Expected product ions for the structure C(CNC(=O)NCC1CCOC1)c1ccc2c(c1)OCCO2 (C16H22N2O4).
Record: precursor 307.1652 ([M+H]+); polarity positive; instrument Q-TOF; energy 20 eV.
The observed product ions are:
102.0917 100; 307.1656 55; 163.0761 31; 180.1024 12; 206.0820 6; 85.0649 6
